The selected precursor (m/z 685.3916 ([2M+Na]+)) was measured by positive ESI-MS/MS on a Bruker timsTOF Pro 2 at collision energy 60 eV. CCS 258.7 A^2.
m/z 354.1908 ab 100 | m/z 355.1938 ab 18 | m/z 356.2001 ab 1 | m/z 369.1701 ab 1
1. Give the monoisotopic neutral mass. 331.2008
2. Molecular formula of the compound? C17H25N5O2
3. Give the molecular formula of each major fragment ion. 354.1908 C17H25N5NaO2+
